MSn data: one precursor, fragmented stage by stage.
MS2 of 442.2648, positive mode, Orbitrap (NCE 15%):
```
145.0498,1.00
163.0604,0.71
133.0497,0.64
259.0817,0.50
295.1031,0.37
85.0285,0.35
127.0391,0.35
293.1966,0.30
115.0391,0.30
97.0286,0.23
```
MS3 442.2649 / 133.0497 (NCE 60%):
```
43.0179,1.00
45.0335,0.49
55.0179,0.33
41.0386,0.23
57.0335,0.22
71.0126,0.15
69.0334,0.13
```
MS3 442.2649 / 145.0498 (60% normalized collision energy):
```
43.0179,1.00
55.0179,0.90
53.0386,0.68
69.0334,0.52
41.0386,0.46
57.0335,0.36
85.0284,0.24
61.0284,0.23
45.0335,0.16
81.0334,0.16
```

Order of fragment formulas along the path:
C19H40NO10+, minus C14H31NO6 gives C5H9O4+
C19H40NO10+, minus C13H31NO6 gives C6H9O4+
Which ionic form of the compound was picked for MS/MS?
[M+NH4]+
Formula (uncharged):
C19H36O10
Identify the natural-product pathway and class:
Fatty acids > Fatty acyl glycosides > Fatty acyl glycosides of mono- and disaccharides
Can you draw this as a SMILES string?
OC1C(O)C(COC2OCC(O)C(O)C2O)OC(OCCCCCCCC)C1O
Name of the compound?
(2R,3R,4S,5S,6R)-2-octoxy-6-[[(2S,3R,4S,5R)-3,4,5-trihydroxyoxan-2-yl]oxymethyl]oxane-3,4,5-triol
Typical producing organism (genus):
Rhodiola
